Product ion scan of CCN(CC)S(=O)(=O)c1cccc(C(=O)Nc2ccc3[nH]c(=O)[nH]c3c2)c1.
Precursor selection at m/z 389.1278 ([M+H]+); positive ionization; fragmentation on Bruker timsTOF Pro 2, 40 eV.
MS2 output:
105.034;314
121.029;122
168.996;268
206.072;199
224.083;128
226.062;1000
234.067;219
252.077;365
Collision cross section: 203.0
